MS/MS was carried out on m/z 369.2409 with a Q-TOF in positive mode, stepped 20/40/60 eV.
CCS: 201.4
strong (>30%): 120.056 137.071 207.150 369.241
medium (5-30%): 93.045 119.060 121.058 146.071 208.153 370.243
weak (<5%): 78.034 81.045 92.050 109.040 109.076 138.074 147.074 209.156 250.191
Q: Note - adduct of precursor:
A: [M+H]+
Q: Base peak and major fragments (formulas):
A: 207.150 C12H19N2O+; 137.071 C7H9N2O+; 120.056 C6H6N3+
Q: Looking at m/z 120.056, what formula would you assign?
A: C6H6N3+
Q: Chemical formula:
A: C20H28N6O
Q: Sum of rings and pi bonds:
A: 10
Q: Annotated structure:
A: CC(C)CCn1ncc(C(=O)NC(C)c2nnc3ccccn23)c1C(C)C
